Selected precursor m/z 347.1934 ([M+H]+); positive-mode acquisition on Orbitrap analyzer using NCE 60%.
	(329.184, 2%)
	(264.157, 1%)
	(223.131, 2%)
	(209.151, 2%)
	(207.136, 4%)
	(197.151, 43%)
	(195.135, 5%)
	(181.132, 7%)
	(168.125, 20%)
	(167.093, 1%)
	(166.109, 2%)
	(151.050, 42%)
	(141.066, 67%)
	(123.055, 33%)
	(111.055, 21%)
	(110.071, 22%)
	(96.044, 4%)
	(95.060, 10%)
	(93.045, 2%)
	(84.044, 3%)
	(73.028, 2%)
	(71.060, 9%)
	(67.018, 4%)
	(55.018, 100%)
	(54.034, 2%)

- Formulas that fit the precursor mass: C15H22N8O2 (-1.3 ppm), C9H28Cl2N10 (-4.1 ppm), C12H23FN8O3 (-4.6 ppm); 17 CHNOPSFCl formulas within 5 ppm
- What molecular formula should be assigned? C15H22N8O2
- Resolved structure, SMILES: c1nc(C)cc(=O)n1CC(=O)NCc1nc(N(C)C)nc(N(C)C)n1
